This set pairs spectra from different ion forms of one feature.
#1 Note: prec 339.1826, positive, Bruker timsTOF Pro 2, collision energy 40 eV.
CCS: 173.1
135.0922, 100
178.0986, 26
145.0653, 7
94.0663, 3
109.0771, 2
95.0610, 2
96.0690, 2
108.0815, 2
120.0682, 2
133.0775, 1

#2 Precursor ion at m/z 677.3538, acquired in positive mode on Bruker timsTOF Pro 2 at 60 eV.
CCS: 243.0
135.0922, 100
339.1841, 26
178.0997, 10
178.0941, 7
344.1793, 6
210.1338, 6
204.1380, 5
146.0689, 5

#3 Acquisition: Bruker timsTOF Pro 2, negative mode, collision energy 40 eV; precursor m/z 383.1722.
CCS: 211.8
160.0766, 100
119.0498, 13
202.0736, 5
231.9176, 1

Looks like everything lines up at 338.1753 from 339.1826 as [M+H]+, 338.1733 from 677.3538 as [2M+H]+, 338.1740 from 383.1722 as [M+HCOO]- neutral.
Anyone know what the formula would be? C19H22N4O2
Q: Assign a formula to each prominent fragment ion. from the [M+HCOO]- precursor, 202.0736 C11H10N2O2-, 160.0766 C10H10NO-, 119.0498 C8H7O-
Annotation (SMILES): CC(NC(=O)NC1CCCc2c1cnn2C)c1cc2ccccc2o1
Identity: 1-[1-(1-benzofuran-2-yl)ethyl]-3-(1-methyl-4,5,6,7-tetrahydro-1H-indazol-4-yl)urea
